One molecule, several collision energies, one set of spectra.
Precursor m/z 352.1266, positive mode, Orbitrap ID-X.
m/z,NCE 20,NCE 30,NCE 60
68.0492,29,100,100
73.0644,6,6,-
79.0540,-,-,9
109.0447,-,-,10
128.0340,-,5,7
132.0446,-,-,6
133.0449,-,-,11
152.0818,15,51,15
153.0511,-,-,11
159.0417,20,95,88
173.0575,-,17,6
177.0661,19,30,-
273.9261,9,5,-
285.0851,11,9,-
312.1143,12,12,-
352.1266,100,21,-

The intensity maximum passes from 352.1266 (C17H17F3N3O2+) at low energy to 68.0492 (C4H6N+) at high energy.
PRECURSOR_TYPE: [M+H]+
Annotate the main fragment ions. 312.1143 C17H15FN3O2+, 285.0851 C13H12F3N2O2+, 177.0661 C9H9N2O2+, 159.0417 C8H6F3+, 152.0818 C7H10N3O+, 109.0447 C7H6F+, 68.0492 C4H6N+
State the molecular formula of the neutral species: C17H16F3N3O2
Structure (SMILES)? O=C(NCc1cccc(C(F)(F)F)c1)c1ncoc1C1C2CNC1C2
